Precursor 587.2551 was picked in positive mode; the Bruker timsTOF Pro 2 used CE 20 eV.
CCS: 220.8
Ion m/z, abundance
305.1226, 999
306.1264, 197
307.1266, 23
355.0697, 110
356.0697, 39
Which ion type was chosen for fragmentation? [2M+Na]+. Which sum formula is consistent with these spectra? C12H18N4O4.
